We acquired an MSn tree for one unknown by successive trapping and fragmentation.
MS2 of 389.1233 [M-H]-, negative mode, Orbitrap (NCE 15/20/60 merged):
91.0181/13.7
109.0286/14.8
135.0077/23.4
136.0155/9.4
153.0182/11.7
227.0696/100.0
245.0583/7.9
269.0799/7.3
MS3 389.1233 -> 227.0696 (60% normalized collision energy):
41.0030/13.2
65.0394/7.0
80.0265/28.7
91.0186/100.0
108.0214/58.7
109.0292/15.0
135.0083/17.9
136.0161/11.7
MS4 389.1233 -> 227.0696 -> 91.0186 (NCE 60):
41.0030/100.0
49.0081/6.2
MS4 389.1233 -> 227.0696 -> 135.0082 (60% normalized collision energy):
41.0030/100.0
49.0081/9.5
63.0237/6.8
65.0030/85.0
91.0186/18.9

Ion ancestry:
C20H21O8- -(C6H10O5)-> C14H11O3- -(C8H8O2)-> C6H3O-
C20H21O8- -(C6H10O5)-> C14H11O3- -(C7H8)-> C7H3O3-
FORMULA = C20H22O8
CLASS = Phenylpropanoids and polyketides > Stilbenes
SMILES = O=C(Cc1ccccc1)c1ccc(OC2OC(CO)C(O)C(O)C2O)cc1O
